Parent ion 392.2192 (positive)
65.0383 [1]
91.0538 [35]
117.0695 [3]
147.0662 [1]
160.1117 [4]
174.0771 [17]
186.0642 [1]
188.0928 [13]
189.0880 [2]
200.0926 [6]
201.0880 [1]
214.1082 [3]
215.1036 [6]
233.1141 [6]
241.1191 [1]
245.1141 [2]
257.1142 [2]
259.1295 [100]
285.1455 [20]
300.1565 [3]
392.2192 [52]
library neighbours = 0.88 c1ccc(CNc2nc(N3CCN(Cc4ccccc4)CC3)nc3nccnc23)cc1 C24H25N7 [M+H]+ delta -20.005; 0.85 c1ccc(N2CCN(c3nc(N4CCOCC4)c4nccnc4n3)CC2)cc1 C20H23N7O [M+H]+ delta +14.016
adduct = [M+H]+
neutral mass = 391.2121
candidate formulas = C21H25N7O (-0.3 ppm), C11H31F2N9S2 (+1.9 ppm), C19H35FNO2PS (+2.3 ppm); 29 CHNOPSFCl formulas within 5 ppm
formula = C21H25N7O
diagnostic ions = 91.0538 = benzyl/tropylium
groups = tertiary amine, benzene ring, piperazine, morpholine, pyrimidine
smiles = c1ccc(CN2CCN(c3nc(N4CCOCC4)c4nccnc4n3)CC2)cc1
instrument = Orbitrap ID-X
collision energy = merged NCE 20/45/60
